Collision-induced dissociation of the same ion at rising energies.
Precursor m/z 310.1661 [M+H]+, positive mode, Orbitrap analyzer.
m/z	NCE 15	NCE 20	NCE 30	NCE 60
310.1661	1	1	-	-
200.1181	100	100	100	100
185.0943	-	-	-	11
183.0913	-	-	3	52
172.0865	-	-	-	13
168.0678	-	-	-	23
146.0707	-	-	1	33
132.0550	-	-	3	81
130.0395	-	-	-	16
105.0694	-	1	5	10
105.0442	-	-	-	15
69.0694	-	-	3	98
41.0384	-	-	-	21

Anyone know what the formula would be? C17H19N5O. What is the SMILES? n1cccc(C#N)c1N1CCC(COc2ccc(C)nn2)CC1.
